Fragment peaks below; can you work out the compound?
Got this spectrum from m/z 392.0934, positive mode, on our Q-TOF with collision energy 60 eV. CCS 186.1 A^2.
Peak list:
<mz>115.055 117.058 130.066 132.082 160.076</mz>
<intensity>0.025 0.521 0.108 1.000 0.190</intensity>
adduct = [M+H]+
neutral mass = 391.0854
precursor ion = C19H20Cl2N3O2+
fragments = 160.076 C10H10NO+, 132.082 C9H10N+, 130.066 C9H8N+, 117.058 C8H7N+
formula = C19H19Cl2N3O2
rdbe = 11
groups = amide; benzene ring; pyridine; aryl chloride
name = N-(2,6-dichlorophenyl)-2-[N-methyl-1-(5,6,7,8-tetrahydroquinolin-8-yl)formamido]acetamide
smiles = CN(CC(=O)Nc1c(Cl)cccc1Cl)C(=O)C1CCCc2cccnc21
